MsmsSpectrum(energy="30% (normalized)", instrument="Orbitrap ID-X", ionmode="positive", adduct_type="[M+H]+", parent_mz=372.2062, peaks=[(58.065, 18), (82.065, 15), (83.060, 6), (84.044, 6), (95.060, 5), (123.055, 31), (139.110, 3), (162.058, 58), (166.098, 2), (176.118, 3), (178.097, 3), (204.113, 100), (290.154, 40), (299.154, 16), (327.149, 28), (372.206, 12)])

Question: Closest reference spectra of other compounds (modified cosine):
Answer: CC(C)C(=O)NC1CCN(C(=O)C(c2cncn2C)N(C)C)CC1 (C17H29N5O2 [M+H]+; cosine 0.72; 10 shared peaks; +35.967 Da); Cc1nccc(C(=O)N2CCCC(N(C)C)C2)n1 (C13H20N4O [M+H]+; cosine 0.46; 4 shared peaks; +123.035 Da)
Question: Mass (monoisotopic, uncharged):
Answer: 371.1991
Question: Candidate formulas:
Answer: C16H29N5O3S (-0.5 ppm), C16H35ClNO4P (-0.8 ppm), C19H25F4N3 (+1.2 ppm), C16H27ClFN7 (-3.0 ppm), C17H30N3O4P (+4.1 ppm); 24 CHNOPSFCl formulas within 5 ppm
Question: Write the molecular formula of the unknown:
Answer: C16H29N5O3S
Question: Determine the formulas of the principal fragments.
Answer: 290.154 C12H24N3O3S+, 204.113 C11H14N3O+, 162.058 C6H12NO2S+
Question: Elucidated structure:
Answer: S(C)(=O)(=O)N(CC)C1CCN(C(=O)C(c2cncn2C)N(C)C)CC1
